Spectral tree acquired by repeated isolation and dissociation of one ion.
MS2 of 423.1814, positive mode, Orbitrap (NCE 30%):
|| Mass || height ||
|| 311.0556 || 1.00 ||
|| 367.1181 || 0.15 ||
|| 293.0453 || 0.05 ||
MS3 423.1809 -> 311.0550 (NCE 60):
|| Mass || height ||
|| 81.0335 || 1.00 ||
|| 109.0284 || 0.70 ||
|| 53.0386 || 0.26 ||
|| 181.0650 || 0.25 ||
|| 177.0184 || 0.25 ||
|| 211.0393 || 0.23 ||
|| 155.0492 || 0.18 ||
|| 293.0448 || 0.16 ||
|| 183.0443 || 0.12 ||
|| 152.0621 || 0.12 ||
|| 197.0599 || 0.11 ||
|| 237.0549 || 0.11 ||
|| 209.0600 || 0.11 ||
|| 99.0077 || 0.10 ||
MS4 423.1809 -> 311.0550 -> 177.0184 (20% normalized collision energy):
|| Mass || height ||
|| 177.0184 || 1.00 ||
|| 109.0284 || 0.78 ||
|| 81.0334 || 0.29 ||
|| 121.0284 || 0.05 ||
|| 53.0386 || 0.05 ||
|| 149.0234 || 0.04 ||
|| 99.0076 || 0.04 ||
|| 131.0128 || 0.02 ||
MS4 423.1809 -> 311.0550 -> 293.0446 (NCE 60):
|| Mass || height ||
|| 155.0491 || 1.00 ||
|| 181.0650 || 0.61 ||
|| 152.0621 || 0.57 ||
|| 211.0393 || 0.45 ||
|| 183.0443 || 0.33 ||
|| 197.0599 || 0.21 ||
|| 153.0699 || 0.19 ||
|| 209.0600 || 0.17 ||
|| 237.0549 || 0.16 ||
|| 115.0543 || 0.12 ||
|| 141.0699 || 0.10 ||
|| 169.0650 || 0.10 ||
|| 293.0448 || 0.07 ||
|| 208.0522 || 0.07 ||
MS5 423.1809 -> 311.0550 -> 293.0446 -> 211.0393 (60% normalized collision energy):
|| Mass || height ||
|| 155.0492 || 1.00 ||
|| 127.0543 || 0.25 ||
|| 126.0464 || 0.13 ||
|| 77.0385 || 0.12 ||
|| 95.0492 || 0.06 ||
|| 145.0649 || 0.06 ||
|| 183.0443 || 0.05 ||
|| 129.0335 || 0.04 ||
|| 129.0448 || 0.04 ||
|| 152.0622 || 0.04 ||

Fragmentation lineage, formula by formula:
C25H27O6+ -(C8H16)-> C17H11O6+ -(H2O)-> C17H9O5+
- Which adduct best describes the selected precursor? [M+H]+
- Which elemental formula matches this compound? C25H26O6
- Name: 8-prenylluteone
- Elucidated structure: CC(C)=CCc1c(O)c(CC=C(C)C)c2occ(-c3ccc(O)cc3O)c(=O)c2c1O
- Reported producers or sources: Erythrina sigmoidea, Erythrina senegalensis, Erythrina vogelii and 1 more
